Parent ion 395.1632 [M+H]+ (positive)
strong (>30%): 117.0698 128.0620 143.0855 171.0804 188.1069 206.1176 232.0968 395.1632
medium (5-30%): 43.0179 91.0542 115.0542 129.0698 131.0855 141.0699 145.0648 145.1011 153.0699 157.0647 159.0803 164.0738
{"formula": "C19H26N2O5S", "fragments": "232.0968 C13H14NO3+; 188.1069 C12H14NO+; 143.0855 C11H11+", "smiles": "O=C(O)c1ccccc1C1CCN(C(=O)NCC2CCCCS2(=O)=O)CC1", "instrument": "Orbitrap ID-X", "collision_energy": "NCE 15/20/60 merged"}
